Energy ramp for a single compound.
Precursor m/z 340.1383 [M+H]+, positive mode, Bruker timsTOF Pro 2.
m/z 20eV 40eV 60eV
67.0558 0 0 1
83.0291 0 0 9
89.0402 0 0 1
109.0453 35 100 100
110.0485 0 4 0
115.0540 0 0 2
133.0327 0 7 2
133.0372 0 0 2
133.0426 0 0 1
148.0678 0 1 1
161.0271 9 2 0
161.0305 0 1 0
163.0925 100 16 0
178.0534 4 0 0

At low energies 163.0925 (C11H12F+) dominates the spectrum; 109.0453 (C7H6F+) does so at high energies.
- Which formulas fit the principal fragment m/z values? 163.0925 C11H12F+; 109.0453 C7H6F+
- Formula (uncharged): C17H22FNO3S
- Elucidated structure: O=C(CC1CCS(=O)(=O)C1)NC(c1ccc(F)cc1)C1CCC1
